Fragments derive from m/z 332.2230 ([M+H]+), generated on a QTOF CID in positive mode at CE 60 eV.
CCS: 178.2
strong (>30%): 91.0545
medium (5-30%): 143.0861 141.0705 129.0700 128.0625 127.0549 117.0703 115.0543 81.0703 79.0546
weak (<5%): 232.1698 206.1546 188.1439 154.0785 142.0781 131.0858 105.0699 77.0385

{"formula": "C20H29NO3", "smiles": "CC1OCCCC1C(=O)N1CCC(CO)(Cc2ccccc2)CC1"}
